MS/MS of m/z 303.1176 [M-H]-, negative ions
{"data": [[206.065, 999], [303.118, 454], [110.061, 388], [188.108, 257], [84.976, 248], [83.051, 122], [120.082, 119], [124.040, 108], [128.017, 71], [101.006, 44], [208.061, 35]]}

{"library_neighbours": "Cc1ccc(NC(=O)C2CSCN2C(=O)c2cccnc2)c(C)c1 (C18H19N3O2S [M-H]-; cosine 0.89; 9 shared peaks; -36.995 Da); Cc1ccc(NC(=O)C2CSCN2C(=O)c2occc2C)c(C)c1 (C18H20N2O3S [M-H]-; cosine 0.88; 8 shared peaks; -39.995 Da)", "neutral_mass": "304.1245", "formula": "C16H20N2O2S", "name": "3-cyclopropanecarbonyl-N-(2,4-dimethylphenyl)-1,3-thiazolidine-4-carboxamide", "smiles": "Cc1ccc(NC(=O)C2CSCN2C(=O)C2CC2)c(C)c1", "instrument": "Bruker timsTOF Pro 2", "collision_energy": "stepped 20/40/60 eV", "ccs": "175.0"}
